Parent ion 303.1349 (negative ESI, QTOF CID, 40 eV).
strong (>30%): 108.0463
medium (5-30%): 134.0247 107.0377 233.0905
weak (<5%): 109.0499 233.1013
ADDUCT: [M-H]-
CANDIDATE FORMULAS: C16H20N2O4 (-0.4 ppm), C10H21N6O3P (+3.0 ppm), C9H17FN8O3 (+4.6 ppm), C17H16N6 (-4.8 ppm), C14H25FN2S2 (-7.0 ppm); 31 CHNOPSFCl formulas within 10 ppm
FORMULA: C16H20N2O4
SMILES: O=C1CC(C(=O)Nc2ccccc2OC2CCOC2)CCN1
